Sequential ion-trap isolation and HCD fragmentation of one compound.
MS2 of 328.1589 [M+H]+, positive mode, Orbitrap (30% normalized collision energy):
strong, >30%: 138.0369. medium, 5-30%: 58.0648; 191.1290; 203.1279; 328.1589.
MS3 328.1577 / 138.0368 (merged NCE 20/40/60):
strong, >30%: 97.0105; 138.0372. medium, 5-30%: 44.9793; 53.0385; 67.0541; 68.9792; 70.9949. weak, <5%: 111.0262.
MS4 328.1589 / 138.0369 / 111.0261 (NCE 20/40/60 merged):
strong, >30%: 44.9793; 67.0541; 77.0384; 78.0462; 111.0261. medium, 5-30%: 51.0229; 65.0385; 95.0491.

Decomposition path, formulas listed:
C17H22N5S+, minus C10H14N4 gives C7H8NS+, minus CHN gives C6H7S+
What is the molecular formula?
C17H21N5S
Top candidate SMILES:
c1cnc(N2CC3CN(Cc4nc5c(s4)CCC5)CC3C2)nc1
